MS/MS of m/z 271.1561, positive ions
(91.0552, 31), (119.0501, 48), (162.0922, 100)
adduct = [M+H]+
formula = C15H18N4O
smiles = Cc1ccc(C(=O)NCCn2cnnc2C2CC2)cc1
instrument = Bruker timsTOF Pro 2
collision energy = stepped 20/40/60 eV
ccs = 165.5
